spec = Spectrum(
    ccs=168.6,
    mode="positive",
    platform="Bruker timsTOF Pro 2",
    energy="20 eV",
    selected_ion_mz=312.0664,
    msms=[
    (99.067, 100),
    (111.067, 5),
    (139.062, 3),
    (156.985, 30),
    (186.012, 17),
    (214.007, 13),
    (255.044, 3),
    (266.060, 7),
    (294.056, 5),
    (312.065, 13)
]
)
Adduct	[M+H]+
Formula	C12H11ClFN5O2
Smiles	Cc1nc(NC(=O)CNC(=O)c2c(F)cccc2Cl)n[nH]1
Name	2-[(2-chloro-6-fluorophenyl)formamido]-N-(5-methyl-1H-1,2,4-triazol-3-yl)acetamide
